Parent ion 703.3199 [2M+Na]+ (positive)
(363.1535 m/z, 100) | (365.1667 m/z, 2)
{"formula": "C17H20N6O2", "precursor_ion": "C34H40N12NaO4+", "instrument": "Bruker timsTOF Pro 2", "collision_energy": "40 eV", "ccs": "245.2"}
